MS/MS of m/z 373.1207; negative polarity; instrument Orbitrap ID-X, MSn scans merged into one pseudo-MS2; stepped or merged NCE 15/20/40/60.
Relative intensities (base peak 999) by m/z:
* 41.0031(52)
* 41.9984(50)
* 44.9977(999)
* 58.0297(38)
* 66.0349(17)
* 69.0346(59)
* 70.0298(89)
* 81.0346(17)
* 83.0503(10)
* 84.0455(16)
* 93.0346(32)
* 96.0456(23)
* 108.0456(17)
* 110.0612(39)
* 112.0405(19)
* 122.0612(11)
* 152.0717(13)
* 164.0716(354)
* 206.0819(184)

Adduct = [M+HCOO]-
Neutral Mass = 328.1223
Precursor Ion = C19H18FN2O5-
Fragments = 164.0716 C9H10NO2-, 70.0298 C3H4NO-, 69.0346 C4H5O-, 41.9984 CNO-, 41.0031 C2HO-
Diagnostic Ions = 41.9984 = cyanate
Formula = C18H17FN2O3
Rdbe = 11
Groups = amide, benzene ring, furan, aryl fluoride
Smiles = Cc1ccc(CNC(=O)CCc2conc2-c2ccc(F)cc2)o1
Name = 3-[3-(4-FLUOROPHENYL)-1,2-OXAZOL-4-YL]-N-[(5-METHYLFURAN-2-YL)METHYL]PROPANAMIDE
